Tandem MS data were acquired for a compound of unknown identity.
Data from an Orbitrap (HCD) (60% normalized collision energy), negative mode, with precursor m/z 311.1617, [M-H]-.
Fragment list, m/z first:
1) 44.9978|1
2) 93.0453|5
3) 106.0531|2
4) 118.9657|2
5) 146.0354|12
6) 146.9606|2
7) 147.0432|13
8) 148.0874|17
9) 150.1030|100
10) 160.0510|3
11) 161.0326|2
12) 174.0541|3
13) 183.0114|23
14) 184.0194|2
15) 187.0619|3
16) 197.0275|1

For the [M-H]- case the neutral comes to 311.1617 + 1.0073 = 312.1690 Da.
Accurate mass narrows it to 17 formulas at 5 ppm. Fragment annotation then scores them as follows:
C11H20F4N6 +1.3 ppm, 57%
C15H24N2O5 +1.5 ppm, 5%
C16H20N6O -2.8 ppm, 83%
C8H22ClFN10 -3.7 ppm, 6%
Record: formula C16H20N6O; mass accuracy -2.8 ppm; RDBE 10; chosen by fragment support.
Peak-by-peak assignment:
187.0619 C9H7N4O-, loss of C7H12N2
150.1030 C8H12N3-, loss of C8H7N3O
148.0874 C8H10N3-, loss of C8H9N3O
146.0354 C7H4N3O-, loss of C9H15N3
93.0453 C5H5N2-, loss of C11H14N4O
Answer: C16H20N6O, COc1ccc2[nH]c(CN3CCC(c4ncc[nH]4)CC3)nc2n1
